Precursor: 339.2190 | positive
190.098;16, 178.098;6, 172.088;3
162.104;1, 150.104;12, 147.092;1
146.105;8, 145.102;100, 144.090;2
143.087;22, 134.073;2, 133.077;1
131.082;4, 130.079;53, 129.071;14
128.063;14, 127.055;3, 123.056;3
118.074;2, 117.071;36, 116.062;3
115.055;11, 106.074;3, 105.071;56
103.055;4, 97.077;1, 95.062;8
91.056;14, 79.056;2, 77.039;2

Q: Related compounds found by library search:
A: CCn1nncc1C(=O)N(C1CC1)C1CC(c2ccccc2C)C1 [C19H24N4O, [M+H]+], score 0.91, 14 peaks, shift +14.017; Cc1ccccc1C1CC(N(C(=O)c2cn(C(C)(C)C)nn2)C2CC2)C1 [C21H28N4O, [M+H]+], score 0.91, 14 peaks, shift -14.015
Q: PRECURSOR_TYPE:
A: [M+H]+
Q: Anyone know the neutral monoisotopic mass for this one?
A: 338.2107
Q: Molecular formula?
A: C20H26N4O
Q: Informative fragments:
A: 91.056 = benzyl/tropylium
Q: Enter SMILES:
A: Cc1ccccc1C1CC(NC2CCC(=O)NC2c2ccnn2C)C1
Q: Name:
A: (5R,6R)-6-(1-methyl-1H-pyrazol-5-yl)-5-{[3-(2-methylphenyl)cyclobutyl]amino}piperidin-2-one
Q: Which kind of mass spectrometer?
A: Bruker timsTOF Pro 2
Q: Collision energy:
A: 40 eV
Q: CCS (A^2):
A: 188.0
